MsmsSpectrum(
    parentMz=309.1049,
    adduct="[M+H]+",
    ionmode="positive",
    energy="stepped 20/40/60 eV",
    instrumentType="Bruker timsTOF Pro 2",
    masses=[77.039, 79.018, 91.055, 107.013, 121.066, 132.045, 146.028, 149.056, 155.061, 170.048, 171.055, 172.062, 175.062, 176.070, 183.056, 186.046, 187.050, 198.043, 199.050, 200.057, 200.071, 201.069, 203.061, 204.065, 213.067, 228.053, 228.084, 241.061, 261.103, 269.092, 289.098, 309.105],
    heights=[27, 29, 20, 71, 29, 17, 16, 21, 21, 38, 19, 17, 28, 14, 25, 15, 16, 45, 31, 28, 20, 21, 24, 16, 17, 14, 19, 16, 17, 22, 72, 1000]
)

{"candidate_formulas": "C15H14F2N2O3 (+1.2 ppm), C18H16N2OS (-2.3 ppm), C14H19ClF2O3 (-4.7 ppm), C10H14F6N2O2 (+5.4 ppm), C10H20F4N2S2 (-9.0 ppm); 56 CHNOPSFCl formulas within 10 ppm", "formula": "C15H14F2N2O3", "groups": "benzene ring", "smiles": "O=c1ccc(-c2ccc3c(c2)OCCCO3)nn1CC(F)F"}
